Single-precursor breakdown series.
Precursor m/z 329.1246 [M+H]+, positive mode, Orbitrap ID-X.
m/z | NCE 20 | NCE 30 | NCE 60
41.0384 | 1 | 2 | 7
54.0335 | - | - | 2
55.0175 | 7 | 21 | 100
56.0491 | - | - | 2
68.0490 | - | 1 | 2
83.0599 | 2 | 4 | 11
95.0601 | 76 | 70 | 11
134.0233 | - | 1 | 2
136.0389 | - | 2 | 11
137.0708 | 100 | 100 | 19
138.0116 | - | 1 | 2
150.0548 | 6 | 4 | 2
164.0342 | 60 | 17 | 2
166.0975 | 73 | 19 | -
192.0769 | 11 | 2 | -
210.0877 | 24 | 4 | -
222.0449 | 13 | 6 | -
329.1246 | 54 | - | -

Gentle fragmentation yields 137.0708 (C7H9N2O+) as the main ion, while stronger fragmentation makes 55.0175 (C3H3O+) the main ion.
Fragments	192.0769 C9H10N3O2+, 166.0975 C8H12N3O+, 164.0342 C8H6NO3+, 137.0708 C7H9N2O+, 136.0389 C7H6NO2+, 95.0601 C5H7N2+, 83.0599 C4H7N2+, 55.0175 C3H3O+
Formula	C16H16N4O4
Smiles	O=C(Nc1ccc2c(c1)OCO2)N1CC(c2nc(C3CC3)no2)C1
